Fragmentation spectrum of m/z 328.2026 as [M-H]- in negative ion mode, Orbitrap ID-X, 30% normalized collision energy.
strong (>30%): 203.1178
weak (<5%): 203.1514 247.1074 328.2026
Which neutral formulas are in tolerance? C9H25F2N9O2 (-0.2 ppm), C19H27N3O2 (-1.4 ppm), C11H29ClFN7O (-2.2 ppm), C12H24FN9O (+3.3 ppm), C16H28FN3O3 (-4.8 ppm); 11 CHNOPSFCl formulas within 5 ppm
Which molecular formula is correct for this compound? C19H27N3O2
State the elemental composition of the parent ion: C19H26N3O2-
Groups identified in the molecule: amide, urea, benzene ring, piperidine
Any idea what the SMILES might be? O=C(Nc1cccc(C(=O)N2CCCCC2)c1)NC1CCCCC1
